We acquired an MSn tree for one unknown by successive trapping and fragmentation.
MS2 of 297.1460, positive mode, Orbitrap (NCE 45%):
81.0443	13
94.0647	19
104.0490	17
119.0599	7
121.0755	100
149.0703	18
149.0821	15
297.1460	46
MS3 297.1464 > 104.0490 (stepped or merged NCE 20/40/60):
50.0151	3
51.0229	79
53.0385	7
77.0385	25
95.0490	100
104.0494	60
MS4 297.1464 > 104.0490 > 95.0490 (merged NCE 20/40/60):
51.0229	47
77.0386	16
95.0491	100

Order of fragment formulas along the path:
C15H17N6O+ -(C8H11N5O)-> C7H6N+
1. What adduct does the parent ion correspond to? [M+H]+
2. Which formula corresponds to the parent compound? C15H16N6O
3. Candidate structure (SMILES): C1CC(C(=O)Nc2cnc3n[nH]c(C)c3c2)Cc2cncn21
